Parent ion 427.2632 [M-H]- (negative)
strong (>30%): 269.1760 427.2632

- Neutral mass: 428.2722
- Chemical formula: C23H36N6S
- Can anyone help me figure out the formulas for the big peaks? 269.1760 C16H21N4-
- What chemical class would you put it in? Diazinanes / Piperazines
- Structure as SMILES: C(CNC(=S)Nc1ccc2nc(N3CCN(CC)CC3)cc(C)c2c1)N(CC)CC
- Which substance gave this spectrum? D-I03
- MS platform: Orbitrap ID-X
- Which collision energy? 20% (normalized)
